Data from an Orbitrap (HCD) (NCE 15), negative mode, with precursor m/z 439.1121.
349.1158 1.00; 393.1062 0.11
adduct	[M+HCOO]-
candidate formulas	C19H17F3N2O4 (-0.4 ppm), C13H19FN4O9 (+0.7 ppm), C12H29Cl2N4O2PS (+3.3 ppm); 96 CHNOPSFCl formulas within 5 ppm
formula	C19H17F3N2O4
smiles	COc1ccc(N2CC(CNC(=O)c3cccc(C(F)(F)F)c3)OC2=O)cc1
